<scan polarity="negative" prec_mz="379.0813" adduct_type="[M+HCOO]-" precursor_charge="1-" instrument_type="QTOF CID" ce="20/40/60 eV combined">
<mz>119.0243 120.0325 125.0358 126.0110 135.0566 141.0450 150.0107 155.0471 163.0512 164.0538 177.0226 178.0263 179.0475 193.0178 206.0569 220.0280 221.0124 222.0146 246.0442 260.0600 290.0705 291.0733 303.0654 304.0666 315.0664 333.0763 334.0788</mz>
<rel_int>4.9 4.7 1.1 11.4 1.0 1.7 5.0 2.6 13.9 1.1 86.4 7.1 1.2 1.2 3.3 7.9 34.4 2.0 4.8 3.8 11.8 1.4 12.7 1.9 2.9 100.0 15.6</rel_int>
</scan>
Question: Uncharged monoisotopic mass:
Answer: 334.0833
Question: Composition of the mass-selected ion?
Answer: C16H16ClN4O5-
Question: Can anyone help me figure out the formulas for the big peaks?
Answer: 333.0763 C15H14ClN4O3-; 303.0654 C14H12ClN4O2-; 290.0705 C14H13ClN3O2-; 246.0442 C12H9ClN3O-; 220.0280 C10H7ClN3O-; 177.0226 C9H6ClN2-; 163.0512 C8H7N2O2-; 119.0243 C6H3N2O-
Question: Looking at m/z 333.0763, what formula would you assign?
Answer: C15H14ClN4O3-
Question: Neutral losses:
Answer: CH2O2 (formic acid from the adduct) to 333.0763
Question: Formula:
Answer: C15H15ClN4O3
Question: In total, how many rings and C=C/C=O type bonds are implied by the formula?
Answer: 10
Question: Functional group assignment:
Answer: amide; benzene ring; morpholine; pyrazole; aryl chloride
Question: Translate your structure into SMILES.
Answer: NC(=O)C1COCCN1C(=O)c1cnn(-c2cccc(Cl)c2)c1
Question: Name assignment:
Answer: 4-[1-(3-chlorophenyl)-1H-pyrazole-4-carbonyl]morpholine-3-carboxamide
